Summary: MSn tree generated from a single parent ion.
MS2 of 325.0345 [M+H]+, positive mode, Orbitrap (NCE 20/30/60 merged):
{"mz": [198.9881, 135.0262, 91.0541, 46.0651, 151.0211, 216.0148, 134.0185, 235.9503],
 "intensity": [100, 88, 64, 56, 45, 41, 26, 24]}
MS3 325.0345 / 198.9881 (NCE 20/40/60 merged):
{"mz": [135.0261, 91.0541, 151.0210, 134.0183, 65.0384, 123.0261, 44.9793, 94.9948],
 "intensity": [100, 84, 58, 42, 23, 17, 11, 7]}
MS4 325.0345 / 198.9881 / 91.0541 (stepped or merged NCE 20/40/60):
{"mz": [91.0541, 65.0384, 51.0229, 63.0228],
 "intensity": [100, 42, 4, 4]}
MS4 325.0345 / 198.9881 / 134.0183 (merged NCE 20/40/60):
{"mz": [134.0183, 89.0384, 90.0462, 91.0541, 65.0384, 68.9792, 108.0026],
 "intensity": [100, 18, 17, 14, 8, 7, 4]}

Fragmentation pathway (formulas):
C10H17N2O4S3+, minus C2H10N2O2S gives C8H7O2S2+, minus HO2S gives C8H6S+
- Formula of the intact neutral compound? C10H16N2O4S3
- Which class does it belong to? 2,3,5-trisubstituted thiophenes
- Which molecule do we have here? dorzolamide
- Resolved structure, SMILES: O=S(N)(=O)c1cc2c(s1)S(=O)(=O)C(C)CC2NCC
